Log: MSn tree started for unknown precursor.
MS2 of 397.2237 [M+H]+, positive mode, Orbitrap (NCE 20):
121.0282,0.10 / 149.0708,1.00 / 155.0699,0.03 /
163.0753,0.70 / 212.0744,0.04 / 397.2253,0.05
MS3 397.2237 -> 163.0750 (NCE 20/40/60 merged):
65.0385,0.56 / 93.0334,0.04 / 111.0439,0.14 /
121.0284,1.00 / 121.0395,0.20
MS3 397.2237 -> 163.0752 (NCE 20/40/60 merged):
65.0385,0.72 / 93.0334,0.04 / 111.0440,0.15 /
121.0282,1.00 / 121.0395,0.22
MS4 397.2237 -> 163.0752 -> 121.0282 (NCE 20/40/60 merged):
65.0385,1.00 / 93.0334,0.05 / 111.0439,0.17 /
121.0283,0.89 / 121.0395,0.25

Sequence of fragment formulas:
C22H29N4O3+ -(C12H18N4O)-> C10H11O2+ -(C3H6)-> C7H5O2+
FORMULA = C22H28N4O3
SMILES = CC(C)Oc1ccc(C(=O)N2CCN(C(=O)c3cnn4c3CCCC4)CC2)cc1
